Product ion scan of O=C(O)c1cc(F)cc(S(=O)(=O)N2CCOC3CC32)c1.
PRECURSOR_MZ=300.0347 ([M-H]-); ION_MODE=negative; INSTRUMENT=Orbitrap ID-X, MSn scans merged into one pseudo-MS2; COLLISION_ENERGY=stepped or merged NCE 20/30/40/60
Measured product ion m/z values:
55.0188 17 C3H3O-
63.9623 100 O2S-
64.9701 32 HO2S-
75.0240 17 C6H3-
95.0303 39 C6H4F-
110.0174 12 C6H3FO-
157.9842 21 C6H3FO2S-
158.9921 33 C6H4FO2S-
160.0567 8
162.0226 18 C5H8NO3S-
218.0292 24 C8H9FNO3S-
256.0445 14 C11H11FNO3S-
